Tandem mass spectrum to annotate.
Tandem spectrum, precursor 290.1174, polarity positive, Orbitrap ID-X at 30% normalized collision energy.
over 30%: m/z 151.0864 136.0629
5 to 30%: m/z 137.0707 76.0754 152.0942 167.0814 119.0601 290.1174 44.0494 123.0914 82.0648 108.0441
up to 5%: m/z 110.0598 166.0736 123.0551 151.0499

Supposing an [M+H]+ ion, M works out to 290.1174 - 1.0073 = 289.1101 Da.
Taking C11H19N3O4S from the 18 candidates at 5 ppm (+1.7 ppm error, RDBE 4).
Working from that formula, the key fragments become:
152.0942 C8H12N2O+, loss of C3H8NO3S
151.0864 C8H11N2O+, loss of C3H9NO3S
137.0707 C7H9N2O+, loss of C4H11NO3S
136.0629 C7H8N2O+, loss of C4H12NO3S
76.0754 C3H10NO+, loss of C8H10N2O3S
Q: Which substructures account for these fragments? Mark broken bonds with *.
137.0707 *CNc1cnc(OC)cc1*
136.0629 *CNc1cnc(OC)cc1*
76.0754 *NCCOC
Solution: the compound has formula C11H19N3O4S and SMILES CCNS(=O)(=O)c1cc(OC)ncc1NCCOC.
